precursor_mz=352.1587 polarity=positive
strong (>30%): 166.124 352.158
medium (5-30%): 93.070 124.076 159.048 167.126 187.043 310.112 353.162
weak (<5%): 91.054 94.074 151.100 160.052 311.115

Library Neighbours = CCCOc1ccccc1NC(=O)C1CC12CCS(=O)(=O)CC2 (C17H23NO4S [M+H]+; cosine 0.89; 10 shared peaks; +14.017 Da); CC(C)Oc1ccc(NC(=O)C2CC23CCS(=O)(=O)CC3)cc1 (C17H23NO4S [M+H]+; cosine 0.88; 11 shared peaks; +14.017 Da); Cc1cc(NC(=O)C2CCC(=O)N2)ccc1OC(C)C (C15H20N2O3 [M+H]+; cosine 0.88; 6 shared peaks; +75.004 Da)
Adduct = [M+H]+
Formula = C18H25NO4S
Smiles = O=C(C1CC12CCS(=O)(=O)CC2)N(C)c1ccc(OC(C)C)cc1
Instrument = Bruker timsTOF Pro 2
Collision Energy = 20 eV
Ccs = 185.5
